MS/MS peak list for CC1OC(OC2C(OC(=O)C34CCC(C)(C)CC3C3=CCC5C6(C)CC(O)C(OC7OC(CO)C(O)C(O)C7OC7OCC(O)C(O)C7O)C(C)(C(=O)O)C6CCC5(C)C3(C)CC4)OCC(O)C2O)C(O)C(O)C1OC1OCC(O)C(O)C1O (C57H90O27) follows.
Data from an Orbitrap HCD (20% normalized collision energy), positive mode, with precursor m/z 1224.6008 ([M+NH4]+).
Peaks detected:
# TALL (over 30%)
279.1079 [C11H19O8+] 243.0866 [C11H15O6+] 457.3315 115.0388 [C5H7O3+] 111.0439 225.0762 97.0282 [C5H5O2+]
# MEDIUM (5 to 30%)
265.0921 [C10H17O8+]
